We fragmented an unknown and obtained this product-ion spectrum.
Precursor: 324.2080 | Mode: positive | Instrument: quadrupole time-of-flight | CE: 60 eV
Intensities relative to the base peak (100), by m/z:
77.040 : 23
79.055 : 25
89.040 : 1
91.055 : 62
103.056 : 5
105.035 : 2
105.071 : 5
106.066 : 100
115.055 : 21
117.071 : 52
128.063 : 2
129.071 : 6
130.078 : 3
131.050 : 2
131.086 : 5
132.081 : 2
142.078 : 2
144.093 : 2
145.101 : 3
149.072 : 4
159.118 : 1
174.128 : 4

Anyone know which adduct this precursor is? [M+H]+. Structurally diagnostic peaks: 91.055 = benzyl/tropylium; 77.040 = phenyl. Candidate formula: C20H25N3O. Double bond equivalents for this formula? 10. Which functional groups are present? urea, benzene ring, pyridine, pyrrolidine. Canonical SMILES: Cc1cccc(CNC(=O)N2CC(C)(C)CC2c2ccccc2)n1.
